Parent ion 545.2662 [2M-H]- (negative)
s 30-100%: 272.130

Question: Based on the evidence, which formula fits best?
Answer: C16H19NO3
Question: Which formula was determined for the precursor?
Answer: C32H37N2O6-
Question: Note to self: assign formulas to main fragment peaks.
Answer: 272.130 C16H18NO3-
Question: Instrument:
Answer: Bruker timsTOF Pro 2
Question: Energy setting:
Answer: 20 eV
Question: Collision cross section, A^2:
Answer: 231.1
